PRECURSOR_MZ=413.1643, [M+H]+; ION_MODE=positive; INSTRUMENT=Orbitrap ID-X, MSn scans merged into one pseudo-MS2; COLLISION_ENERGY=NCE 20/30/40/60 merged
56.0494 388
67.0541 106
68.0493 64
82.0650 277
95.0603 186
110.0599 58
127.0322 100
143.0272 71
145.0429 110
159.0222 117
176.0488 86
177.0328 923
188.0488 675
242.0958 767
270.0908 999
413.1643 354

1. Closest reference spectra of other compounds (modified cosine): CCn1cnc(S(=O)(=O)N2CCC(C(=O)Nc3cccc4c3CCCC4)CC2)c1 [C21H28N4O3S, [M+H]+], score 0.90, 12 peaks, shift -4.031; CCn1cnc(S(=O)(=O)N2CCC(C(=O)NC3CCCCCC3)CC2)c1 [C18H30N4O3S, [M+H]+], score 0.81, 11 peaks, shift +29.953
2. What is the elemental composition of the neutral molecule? C21H24N4O3S
3. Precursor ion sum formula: C21H25N4O3S+
4. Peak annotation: 270.0908 C11H16N3O3S+, 242.0958 C10H16N3O2S+, 188.0488 C6H10N3O2S+, 82.0650 C5H8N+, 56.0494 C3H6N+
5. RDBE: 12
6. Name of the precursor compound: 1-[(1-ETHYL-1H-IMIDAZOL-4-YL)SULFONYL]-N-(NAPHTHALEN-1-YL)PIPERIDINE-4-CARBOXAMIDE
7. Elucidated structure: CCn1cnc(S(=O)(=O)N2CCC(C(=O)Nc3cccc4ccccc34)CC2)c1
